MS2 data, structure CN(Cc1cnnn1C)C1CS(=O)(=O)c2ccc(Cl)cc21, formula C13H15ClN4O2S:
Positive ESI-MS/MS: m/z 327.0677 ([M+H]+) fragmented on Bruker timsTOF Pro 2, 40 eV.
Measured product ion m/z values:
> 30 %: 84.057; 96.057; 200.978 | 5–30 %: 97.077; 102.047; 109.012; 110.019; 137.016; 144.987; 244.020 | ≤ 5 %: 83.061; 112.008; 154.971; 172.984
